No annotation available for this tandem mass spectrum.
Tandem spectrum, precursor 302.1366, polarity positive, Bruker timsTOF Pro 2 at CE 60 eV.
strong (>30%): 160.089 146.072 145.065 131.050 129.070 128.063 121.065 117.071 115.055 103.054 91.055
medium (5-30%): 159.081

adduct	[M+H]+
diagnostic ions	91.055 = benzyl/tropylium
formula	C15H18F3NO2
smiles	C1(CNC(=O)CC(F)(F)F)CCCc2cc(OC)ccc21
name	3,3,3-trifluoro-N-[(6-methoxy-1,2,3,4-tetrahydronaphthalen-1-yl)methyl]propanamide
